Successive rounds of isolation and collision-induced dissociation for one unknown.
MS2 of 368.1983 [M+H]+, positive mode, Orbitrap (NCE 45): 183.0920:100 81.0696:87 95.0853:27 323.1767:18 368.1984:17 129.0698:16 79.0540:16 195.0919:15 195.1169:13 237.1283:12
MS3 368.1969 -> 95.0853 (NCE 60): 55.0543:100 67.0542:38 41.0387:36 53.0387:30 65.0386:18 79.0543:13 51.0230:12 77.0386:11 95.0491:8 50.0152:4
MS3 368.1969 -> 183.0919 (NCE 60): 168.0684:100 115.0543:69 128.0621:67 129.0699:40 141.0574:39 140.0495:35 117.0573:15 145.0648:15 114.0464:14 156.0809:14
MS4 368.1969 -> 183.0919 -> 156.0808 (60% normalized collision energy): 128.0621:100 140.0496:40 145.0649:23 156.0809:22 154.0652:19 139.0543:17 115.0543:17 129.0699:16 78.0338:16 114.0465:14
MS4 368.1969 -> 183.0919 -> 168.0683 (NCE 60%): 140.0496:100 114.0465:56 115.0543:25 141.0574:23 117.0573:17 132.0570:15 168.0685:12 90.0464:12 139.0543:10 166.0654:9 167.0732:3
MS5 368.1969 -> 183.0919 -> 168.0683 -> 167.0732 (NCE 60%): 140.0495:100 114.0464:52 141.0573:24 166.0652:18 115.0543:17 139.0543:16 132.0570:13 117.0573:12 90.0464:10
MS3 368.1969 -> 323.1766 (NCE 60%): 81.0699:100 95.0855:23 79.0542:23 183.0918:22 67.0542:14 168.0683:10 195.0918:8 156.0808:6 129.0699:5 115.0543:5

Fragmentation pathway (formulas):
C21H26N3O3+ -(C14H15N3O3)-> C7H11+
C21H26N3O3+ -(C9H15NO3)-> C12H11N2+ -(CHN)-> C11H10N+
C21H26N3O3+ -(C9H15NO3)-> C12H11N2+ -(CH3)-> C11H8N2+
C21H26N3O3+ -(CH3NO)-> C20H23N2O2+
{"formula": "C21H25N3O3", "smiles": "Cc1nc(C)c(-c2ccc(C3CCC(CC(=O)O)CC3)cc2)nc1C(N)=O"}
